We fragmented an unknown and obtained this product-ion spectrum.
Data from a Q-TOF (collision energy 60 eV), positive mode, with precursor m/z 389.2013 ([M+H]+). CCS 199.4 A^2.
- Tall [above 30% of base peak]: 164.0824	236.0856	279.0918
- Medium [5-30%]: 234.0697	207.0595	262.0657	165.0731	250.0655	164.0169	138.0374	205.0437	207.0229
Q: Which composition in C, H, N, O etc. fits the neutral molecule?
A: C20H28N4O2S
Q: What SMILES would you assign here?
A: Cc1nc(-c2c(C)c(C)nn(C)c2=O)sc1C(=O)NC1(C)CCCCCC1
